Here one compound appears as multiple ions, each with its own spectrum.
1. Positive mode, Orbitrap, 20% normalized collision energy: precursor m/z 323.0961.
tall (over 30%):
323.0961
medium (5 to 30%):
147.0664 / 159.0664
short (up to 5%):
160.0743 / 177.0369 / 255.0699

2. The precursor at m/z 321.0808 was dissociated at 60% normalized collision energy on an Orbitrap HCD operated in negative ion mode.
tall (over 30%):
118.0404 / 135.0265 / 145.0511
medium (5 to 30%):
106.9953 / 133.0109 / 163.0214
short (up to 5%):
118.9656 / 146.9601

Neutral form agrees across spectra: 322.0888 from 323.0961 as [M+H]+, 322.0881 from 321.0808 as [M-H]-.
formula: C17H14N4OS
fragments: from the [M+H]+ precursor, 255.0699 C13H11N4S+, 177.0369 C10H9OS+, 160.0743 C8H8N4+, 159.0664 C8H7N4+, 147.0664 C7H7N4+
smiles: c1coc(C(CNc2ncnc3ncccc23)c2ccsc2)c1
